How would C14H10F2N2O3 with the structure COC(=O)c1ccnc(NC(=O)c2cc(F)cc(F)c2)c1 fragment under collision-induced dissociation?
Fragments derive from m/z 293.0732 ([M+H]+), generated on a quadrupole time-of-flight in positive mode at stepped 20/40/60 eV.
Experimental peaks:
293.075 100
275.064 58
154.051 6
141.017 59
136.040 33
113.021 55
108.045 11
104.014 5
CCS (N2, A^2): 164.7
